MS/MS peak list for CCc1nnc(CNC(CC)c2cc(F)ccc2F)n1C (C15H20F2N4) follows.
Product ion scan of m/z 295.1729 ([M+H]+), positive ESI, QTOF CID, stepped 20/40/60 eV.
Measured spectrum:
big peaks (over 30%): 112.088 [C5H10N3+] / 127.036 [C7H5F2+]
mid-size peaks (5 to 30%): 97.064 [C4H7N3+] / 124.088 [C6H10N3+] / 141.114 [C6H13N4+] / 295.173 [C15H21F2N4+]
small peaks (up to 5%): 70.065 [C4H8N+] / 71.061 / 155.067 [C9H9F2+] / 184.094 [C10H12F2N+]
CCS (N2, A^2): 164.1
